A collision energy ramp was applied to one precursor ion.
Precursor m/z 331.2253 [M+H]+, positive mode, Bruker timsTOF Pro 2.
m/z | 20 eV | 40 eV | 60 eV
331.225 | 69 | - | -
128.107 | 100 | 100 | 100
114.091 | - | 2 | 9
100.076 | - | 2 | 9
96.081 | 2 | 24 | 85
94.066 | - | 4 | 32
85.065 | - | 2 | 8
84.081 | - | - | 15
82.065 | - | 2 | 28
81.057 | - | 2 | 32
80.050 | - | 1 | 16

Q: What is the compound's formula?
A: C17H26N6O
Q: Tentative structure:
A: COC1CC(CN(C)Cc2cn(Cc3cccnc3)nn2)N(C)C1
